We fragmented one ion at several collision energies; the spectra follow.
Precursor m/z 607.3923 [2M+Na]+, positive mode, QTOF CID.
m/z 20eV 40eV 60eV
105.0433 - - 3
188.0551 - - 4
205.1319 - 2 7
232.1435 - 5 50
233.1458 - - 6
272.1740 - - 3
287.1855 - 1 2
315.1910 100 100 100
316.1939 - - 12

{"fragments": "315.1910 C14H24N6NaO+", "formula": "C14H24N6O", "smiles": "CC1CCCC(C)C1NC(=O)NCc1nnnn1C1CC1"}
